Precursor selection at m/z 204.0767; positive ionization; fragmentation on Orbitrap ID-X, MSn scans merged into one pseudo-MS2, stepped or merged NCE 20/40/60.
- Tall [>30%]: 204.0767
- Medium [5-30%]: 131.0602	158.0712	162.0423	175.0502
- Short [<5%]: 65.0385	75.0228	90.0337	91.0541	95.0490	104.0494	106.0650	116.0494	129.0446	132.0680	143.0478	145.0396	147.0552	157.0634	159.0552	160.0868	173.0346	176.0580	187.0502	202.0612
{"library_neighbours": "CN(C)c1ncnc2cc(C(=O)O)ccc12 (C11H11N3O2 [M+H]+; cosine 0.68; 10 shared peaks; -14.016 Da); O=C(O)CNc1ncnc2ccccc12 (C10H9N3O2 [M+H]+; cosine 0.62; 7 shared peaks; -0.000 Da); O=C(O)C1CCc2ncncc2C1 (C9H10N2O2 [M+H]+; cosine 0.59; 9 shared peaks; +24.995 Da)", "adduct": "[M+H]+", "neutral_mass": "203.0695", "candidate_formulas": "C10H9N3O2 (-0.3 ppm), C7H13ClF3N (+2.8 ppm), C5H10ClN7 (+4.0 ppm), C5H12F3N3S (-4.8 ppm)", "formula": "C10H9N3O2", "fragments": "175.0502 C9H7N2O2+, 158.0712 C9H8N3+, 131.0602 C8H7N2+", "rdbe": "8", "smiles": "CNc1ncnc2cc(C(=O)O)ccc12"}
